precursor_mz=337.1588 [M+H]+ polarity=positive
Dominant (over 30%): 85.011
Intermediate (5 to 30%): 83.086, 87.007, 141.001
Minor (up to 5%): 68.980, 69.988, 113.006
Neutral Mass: 336.1508
Candidate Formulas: C17H21F5O (+0.8 ppm), C17H24N2O3S (+2.3 ppm), C22H21FO2 (-3.1 ppm), C17H21FN2O4 (+8.9 ppm); 51 CHNOPSFCl formulas within 10 ppm
Formula: C17H24N2O3S
Groups: amide; thioether; piperazine; furan
Smiles: CSc1ccc(C(=O)N2CCN(C(=O)CC3CCCC3)CC2)o1
Name: 2-cyclopentyl-1-{4-[5-(methylsulfanyl)furan-2-carbonyl]piperazin-1-yl}ethan-1-one
Instrument: Bruker timsTOF Pro 2
Collision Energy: 60 eV
Ccs: 187.3
